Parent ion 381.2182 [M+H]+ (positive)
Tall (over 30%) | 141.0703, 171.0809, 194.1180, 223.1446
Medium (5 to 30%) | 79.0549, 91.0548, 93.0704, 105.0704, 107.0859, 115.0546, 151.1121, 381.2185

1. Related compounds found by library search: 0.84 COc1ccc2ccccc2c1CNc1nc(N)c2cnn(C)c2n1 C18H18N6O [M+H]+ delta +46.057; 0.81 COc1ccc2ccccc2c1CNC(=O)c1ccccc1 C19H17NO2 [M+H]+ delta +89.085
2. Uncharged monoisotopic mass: 380.2100
3. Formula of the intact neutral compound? C23H28N2O3
4. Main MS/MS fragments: 223.1446 C12H19N2O2+; 194.1180 C11H16NO2+; 171.0809 C12H11O+; 141.0703 C11H9+; 115.0546 C9H7+; 107.0859 C8H11+; 91.0548 C7H7+; 79.0549 C6H7+
5. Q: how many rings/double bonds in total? 11
6. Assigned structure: COc1ccc2ccccc2c1CNC(=O)N1CC2(CCOCC2)C1C1CC1
7. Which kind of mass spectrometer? Bruker timsTOF Pro 2
8. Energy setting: stepped 20/40/60 eV
9. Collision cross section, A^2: 193.4
